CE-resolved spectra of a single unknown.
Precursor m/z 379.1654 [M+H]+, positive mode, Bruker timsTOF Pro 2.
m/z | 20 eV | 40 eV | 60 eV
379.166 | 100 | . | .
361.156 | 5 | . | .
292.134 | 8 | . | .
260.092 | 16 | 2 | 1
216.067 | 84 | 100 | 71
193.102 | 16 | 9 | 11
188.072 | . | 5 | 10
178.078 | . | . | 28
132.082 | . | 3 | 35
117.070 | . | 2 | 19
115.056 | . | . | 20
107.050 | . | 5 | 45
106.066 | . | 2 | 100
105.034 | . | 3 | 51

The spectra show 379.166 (C22H23N2O4+) as the strongest signal at low energy, with 106.066 (C7H8N+) taking its place at high energy.
{"fragments": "260.092 C14H14NO4+; 216.067 C12H10NO3+; 132.082 C9H10N+; 117.070 C9H9+; 115.056 C9H7+; 107.050 C7H7O+; 106.066 C7H8N+; 105.034 C7H5O+", "formula": "C22H22N2O4", "name": "1-{[4-(2-phenylmorpholine-4-carbonyl)phenyl]methyl}pyrrolidine-2,5-dione", "smiles": "O=C(c1ccc(CN2C(=O)CCC2=O)cc1)N1CCOC(c2ccccc2)C1"}
